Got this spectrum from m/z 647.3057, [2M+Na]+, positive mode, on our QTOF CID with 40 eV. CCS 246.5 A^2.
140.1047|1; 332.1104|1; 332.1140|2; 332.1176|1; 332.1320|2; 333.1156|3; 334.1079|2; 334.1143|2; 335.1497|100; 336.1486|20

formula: C17H20N4O2
smiles: O=C(C1OCCc2ccccc21)N1CCCCC1c1nc[nH]n1
